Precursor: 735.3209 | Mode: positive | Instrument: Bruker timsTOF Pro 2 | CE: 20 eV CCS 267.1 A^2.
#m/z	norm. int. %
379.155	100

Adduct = [2M+Na]+
Formula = C19H21FN4O2
